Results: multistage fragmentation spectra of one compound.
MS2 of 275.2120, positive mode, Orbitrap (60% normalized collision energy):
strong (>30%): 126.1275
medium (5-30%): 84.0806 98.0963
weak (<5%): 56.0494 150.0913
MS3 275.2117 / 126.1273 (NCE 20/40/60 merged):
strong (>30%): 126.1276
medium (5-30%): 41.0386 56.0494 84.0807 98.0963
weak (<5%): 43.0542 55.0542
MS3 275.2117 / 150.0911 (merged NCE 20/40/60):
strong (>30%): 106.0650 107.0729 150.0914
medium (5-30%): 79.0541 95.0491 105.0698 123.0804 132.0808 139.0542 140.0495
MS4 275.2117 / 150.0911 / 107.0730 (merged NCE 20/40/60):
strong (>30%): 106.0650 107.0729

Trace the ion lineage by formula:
C17H27N2O+, minus C9H11NO gives C8H16N+
C17H27N2O+, minus C8H15N gives C9H12NO+, minus C2H3O gives C7H9N+
Which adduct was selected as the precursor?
[M+H]+
Composition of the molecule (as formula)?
C17H26N2O
Compound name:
Ropivacaine
Resolved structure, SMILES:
CCCN1CCCCC1C(=O)Nc1c(C)cccc1C
